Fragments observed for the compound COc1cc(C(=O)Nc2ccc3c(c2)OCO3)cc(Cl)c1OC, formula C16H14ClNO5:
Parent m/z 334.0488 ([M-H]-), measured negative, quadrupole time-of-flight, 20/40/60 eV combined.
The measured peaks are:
over 30%: m/z 334.050 [C16H13ClNO5-]
5 to 30%: m/z 134.025 [C7H4NO2-] 155.999 [C7H5ClO2-] 275.000 290.023 [C14H9ClNO4-] 291.031 [C14H10ClNO4-] 304.003 [C14H7ClNO5-] 305.047 [C15H12ClNO4-] 306.055 [C15H13ClNO4-] 318.018 [C15H9ClNO5-] 319.027 [C15H10ClNO5-]
